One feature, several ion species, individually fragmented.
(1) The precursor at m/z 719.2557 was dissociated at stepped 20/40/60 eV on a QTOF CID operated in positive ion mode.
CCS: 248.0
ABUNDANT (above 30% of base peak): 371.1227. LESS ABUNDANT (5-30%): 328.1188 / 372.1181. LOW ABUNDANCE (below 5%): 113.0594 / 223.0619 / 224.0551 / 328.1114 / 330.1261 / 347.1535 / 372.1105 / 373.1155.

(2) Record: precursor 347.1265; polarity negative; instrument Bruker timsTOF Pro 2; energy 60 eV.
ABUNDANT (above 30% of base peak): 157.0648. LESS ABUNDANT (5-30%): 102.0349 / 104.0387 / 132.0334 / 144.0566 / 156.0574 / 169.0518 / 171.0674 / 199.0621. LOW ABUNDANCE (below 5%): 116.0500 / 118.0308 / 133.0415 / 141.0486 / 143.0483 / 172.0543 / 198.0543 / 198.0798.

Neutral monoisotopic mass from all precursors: 348.1332 from 719.2557 as [2M+Na]+, 348.1338 from 347.1265 as [M-H]-.
Based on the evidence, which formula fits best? C18H16N6O2
Assigned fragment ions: from the [M-H]- precursor, 171.0674 C9H7N4-; 156.0574 C9H6N3-; 144.0566 C8H6N3-; 133.0415 C7H5N2O-; 102.0349 C7H4N-
What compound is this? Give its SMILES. COc1cccc(-c2noc(NCc3cccc(-c4nnc[nH]4)c3)n2)c1
